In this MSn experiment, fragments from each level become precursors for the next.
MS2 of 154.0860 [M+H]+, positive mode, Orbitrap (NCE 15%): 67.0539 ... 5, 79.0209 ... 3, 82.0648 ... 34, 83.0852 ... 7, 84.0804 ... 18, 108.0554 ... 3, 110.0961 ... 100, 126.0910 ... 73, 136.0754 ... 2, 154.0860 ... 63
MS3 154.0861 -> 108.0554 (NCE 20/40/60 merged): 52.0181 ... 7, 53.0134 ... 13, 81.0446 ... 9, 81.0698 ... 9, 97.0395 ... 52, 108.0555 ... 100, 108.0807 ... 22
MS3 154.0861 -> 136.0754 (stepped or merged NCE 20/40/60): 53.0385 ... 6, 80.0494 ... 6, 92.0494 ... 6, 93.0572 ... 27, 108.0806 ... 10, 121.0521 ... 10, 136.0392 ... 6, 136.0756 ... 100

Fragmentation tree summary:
C8H12NO2+ -(H2O)-> C8H10NO+
1. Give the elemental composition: C8H11NO2
2. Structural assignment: CCc1c(C(=O)O)ccn1C
3. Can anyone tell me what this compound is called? 2-ethyl-1-methyl-1H-pyrrole-3-carboxylic acid
